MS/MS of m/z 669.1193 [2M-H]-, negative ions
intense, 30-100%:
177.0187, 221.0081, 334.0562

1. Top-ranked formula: C16H14FNO4S
2. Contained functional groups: carboxylic acid, amide, benzene ring, morpholine, thiophene, aryl fluoride
3. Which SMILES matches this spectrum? O=C(O)C1COCCN1C(=O)c1ccc(-c2ccc(F)cc2)s1
4. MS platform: Bruker timsTOF Pro 2
5. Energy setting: stepped 20/40/60 eV
6. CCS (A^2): 239.8
